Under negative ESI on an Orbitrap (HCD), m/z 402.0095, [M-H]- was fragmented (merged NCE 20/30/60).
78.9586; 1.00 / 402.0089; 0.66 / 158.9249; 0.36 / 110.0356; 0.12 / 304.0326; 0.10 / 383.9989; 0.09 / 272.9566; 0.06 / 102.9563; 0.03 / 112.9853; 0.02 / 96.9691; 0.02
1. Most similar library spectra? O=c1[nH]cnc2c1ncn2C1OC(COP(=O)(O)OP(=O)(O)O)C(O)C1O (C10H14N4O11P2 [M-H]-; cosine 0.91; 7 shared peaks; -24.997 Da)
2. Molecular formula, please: C9H15N3O11P2
3. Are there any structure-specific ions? 96.9691 = dihydrogen phosphate, 78.9586 = metaphosphate
4. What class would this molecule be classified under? Nucleosides, nucleotides, and analogues > Pyrimidine nucleotides > Pyrimidine ribonucleotides
5. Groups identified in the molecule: alcohol; phosphate; pyrimidine
6. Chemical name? Cytidine 5'-diphosphate
7. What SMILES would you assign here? OC1C(O)C(COP(=O)(O)OP(=O)(O)O)OC1n1ccc(N)nc1=O
8. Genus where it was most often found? Homo
